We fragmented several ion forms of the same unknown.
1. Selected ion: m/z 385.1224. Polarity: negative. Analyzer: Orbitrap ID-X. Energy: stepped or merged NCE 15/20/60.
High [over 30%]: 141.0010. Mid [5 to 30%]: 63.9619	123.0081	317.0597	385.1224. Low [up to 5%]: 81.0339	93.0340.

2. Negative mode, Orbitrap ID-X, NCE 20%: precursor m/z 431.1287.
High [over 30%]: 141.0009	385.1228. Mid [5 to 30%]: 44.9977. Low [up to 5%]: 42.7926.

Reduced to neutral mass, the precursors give 386.1297 from 385.1224 as [M-H]-; 386.1305 from 431.1287 as [M+HCOO]-.
1. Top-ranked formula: C20H22N2O4S
2. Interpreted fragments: from the [M-H]- precursor, 141.0010 C6H5O2S-; 63.9619 O2S-
3. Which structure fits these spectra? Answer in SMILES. CN(C)C(=O)c1cccc(C(=O)NC2CC(S(=O)(=O)c3ccccc3)C2)c1
